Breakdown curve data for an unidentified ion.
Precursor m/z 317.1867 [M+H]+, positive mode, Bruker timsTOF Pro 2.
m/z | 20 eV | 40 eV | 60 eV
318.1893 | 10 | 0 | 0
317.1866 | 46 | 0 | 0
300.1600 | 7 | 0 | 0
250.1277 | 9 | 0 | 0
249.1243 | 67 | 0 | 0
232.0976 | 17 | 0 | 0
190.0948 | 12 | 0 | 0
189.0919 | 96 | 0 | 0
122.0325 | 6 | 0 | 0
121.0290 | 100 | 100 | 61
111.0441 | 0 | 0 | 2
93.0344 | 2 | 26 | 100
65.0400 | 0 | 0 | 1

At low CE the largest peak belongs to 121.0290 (C7H5O2+); by high CE, 93.0344 (C6H5O+) is largest.
{"fragments": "249.1243 C13H17N2O3+, 232.0976 C13H14NO3+, 189.0919 C12H13O2+, 121.0290 C7H5O2+, 93.0344 C6H5O+", "formula": "C18H24N2O3", "smiles": "CC(C)=CCOc1cccc(C(=O)N2CC(C)C(C(N)=O)C2)c1"}
